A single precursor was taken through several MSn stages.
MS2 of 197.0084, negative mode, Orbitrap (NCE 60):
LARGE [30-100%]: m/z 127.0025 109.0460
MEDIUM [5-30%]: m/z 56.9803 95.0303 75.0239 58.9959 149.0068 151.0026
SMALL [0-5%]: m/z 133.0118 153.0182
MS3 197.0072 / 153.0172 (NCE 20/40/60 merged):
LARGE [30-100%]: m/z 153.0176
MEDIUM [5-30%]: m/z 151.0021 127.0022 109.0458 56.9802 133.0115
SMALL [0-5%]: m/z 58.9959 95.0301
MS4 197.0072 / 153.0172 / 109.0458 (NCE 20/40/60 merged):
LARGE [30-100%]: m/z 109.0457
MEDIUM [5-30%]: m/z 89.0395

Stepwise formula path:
C9H6FO2S-, minus CO2 gives C8H6FS-, minus CS gives C7H6F-
{"adduct": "[M-H]-", "formula": "C9H7FO2S", "smiles": "O=C(O)C1Cc2c(F)cccc2S1", "name": "4-fluoro-2,3-dihydro-1-benzothiophene-2-carboxylic acid"}
